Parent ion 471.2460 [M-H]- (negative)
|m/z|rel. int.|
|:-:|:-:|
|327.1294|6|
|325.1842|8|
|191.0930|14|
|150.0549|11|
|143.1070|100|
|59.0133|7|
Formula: C21H36N4O8
Fragments: 191.0930 C8H15O5-; 59.0133 C2H3O2-
Diagnostic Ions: 59.0133 = acetate or sugar cross-ring ion
Name: Laninamivir octanoate
Smiles: CCCCCCCC(=O)OCC(O)C(OC)C1OC(C(=O)O)=CC(N=C(N)N)C1NC(C)=O
Instrument: Orbitrap ID-X
Collision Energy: 30% (normalized)
